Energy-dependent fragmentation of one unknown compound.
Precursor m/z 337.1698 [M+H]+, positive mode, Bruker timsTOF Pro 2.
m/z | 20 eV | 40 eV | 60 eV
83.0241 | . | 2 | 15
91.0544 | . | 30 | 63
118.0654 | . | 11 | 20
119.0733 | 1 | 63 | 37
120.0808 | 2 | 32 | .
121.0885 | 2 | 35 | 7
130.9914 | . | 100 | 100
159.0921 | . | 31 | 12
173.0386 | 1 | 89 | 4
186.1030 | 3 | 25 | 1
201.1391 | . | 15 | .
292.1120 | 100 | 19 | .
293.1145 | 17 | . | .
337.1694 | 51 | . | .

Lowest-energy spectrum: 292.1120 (C14H18N3O2S+) on top. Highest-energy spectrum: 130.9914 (C3H3N2O2S+) on top.
List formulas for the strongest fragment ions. 292.1120 C14H18N3O2S+; 130.9914 C3H3N2O2S+; 121.0885 C8H11N+; 120.0808 C8H10N+; 119.0733 C8H9N+; 118.0654 C8H8N+; 91.0544 C7H7+
Candidate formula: C16H24N4O2S
Canonical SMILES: Cc1ccc(CN(C)C)cc1NS(=O)(=O)c1cnn(C(C)C)c1
